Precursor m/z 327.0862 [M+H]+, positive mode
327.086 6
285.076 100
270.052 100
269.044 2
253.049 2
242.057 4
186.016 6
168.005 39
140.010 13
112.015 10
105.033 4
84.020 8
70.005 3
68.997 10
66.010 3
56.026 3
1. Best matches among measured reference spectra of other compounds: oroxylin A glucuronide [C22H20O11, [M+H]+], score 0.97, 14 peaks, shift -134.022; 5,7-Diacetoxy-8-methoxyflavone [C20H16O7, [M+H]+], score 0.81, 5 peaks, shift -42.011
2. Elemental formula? C18H14O6
3. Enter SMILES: COc1c(OC(C)=O)cc(O)c2c(=O)cc(-c3ccccc3)oc12
4. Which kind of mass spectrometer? Orbitrap ID-X, MSn scans merged into one pseudo-MS2
5. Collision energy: merged NCE 20/30/40/60
